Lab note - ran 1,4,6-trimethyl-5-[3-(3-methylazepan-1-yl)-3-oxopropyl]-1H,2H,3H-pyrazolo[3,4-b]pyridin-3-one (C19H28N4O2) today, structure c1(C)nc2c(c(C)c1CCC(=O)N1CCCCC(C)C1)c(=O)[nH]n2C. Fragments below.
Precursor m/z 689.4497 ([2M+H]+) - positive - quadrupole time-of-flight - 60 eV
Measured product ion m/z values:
345.229 100 C19H29N4O2+
190.098 28 C10H12N3O+
145.077 5
232.107 5 C12H14N3O2+
168.140 4 C10H18NO+
114.128 3 C7H16N+
